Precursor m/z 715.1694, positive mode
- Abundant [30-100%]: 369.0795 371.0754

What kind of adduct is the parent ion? [2M+Na]+. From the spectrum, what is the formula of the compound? C15H17ClF2N2O3. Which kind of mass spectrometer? Bruker timsTOF Pro 2. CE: stepped 20/40/60 eV. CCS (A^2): 247.9.
